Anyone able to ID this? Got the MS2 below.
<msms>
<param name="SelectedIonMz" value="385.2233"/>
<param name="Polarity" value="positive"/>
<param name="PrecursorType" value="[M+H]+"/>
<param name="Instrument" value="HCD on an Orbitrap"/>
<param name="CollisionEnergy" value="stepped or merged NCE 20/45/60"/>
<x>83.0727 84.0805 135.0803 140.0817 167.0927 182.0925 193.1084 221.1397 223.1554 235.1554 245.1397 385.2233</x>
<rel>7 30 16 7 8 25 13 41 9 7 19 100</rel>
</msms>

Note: [M+H]+ assumed; M = 385.2233 - 1.0073 = 384.2160 Da.
We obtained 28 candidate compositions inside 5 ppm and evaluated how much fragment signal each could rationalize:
C21H28N4O3 -0.3 ppm, 100%
C16H29ClN8O +1.9 ppm, 90%
C14H28N10OS -2.1 ppm, 100%
C15H29N8O2P +2.4 ppm, 100%
C14H25FN10O2 +3.7 ppm, 100%
Tie-break: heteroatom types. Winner C21H28N4O3 (-0.3 ppm, RDBE 10); runner-up C14H28N10OS needs more element kinds.
Major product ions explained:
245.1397 C13H17N4O+, loss of C8H12O2
223.1554 C11H19N4O+, loss of C10H10O2
221.1397 C11H17N4O+, loss of C10H12O2
193.1084 C9H13N4O+, loss of C12H16O2
182.0925 C8H12N3O2+, loss of C13H17NO
167.0927 C7H11N4O+, loss of C14H18O2
140.0817 C6H10N3O+, loss of C15H19NO2
135.0803 C9H11O+, loss of C12H18N4O2
84.0805 C5H10N+, loss of C16H19N3O3; tetrahydropyridinium (piperidine type)
Fragment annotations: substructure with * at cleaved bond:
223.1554 *Nc1cnn(CC)c(=O)c1N1CCCCC1
221.1397 *Nc1cnn(CC)c(=O)c1N1CCCCC1
193.1084 *Nc1cnn(*)c(=O)c1N1CCCCC1
182.0925 *CC(=O)Nc1cnn(CC)c(=O)c1*
Thus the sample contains N-[1-ETHYL-6-OXO-5-(PIPERIDIN-1-YL)-1,6-DIHYDROPYRIDAZIN-4-YL]-2-(4-ETHYLPHENOXY)ACETAMIDE (C21H28N4O3), drawn as CCc1ccc(OCC(=O)Nc2cnn(CC)c(=O)c2N2CCCCC2)cc1.
